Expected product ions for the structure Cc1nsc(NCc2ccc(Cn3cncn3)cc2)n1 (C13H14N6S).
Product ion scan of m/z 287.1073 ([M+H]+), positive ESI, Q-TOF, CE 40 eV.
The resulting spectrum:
picco 91.0544: 1.00 [C7H7+]
picco 104.0624: 0.03 [C8H8+]
picco 116.0492: 0.03 [C8H6N+]
picco 117.0586: 0.02 [C8H7N+]
picco 118.0653: 0.62 [C8H8N+]
picco 128.0504: 0.06
picco 135.0267: 0.48
picco 144.0690: 0.07
picco 145.0768: 0.16
picco 172.0869: 0.06 [C10H10N3+]
picco 218.0775: 0.07
CCS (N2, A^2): 158.8
